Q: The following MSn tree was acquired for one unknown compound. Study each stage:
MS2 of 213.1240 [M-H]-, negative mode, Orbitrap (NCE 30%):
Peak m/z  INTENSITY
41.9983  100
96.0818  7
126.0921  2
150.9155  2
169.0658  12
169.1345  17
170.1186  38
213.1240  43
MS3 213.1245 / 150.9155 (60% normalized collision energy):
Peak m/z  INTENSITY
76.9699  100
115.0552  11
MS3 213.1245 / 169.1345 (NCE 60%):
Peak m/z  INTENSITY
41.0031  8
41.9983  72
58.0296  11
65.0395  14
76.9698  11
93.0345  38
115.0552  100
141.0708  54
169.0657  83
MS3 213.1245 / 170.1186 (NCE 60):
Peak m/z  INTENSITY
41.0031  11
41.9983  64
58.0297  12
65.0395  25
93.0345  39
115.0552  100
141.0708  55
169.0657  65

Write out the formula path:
C10H17N2O3-, minus CO2 gives C9H17N2O-
C10H17N2O3-, minus CHNO gives C9H16NO2-
FORMULA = C10H18N2O3
NP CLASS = Alkaloids; Histidine alkaloids
NAME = d-Desthiobiotin
SMILES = CC1NC(=O)NC1CCCCCC(=O)O
REPORTED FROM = Escherichia coli
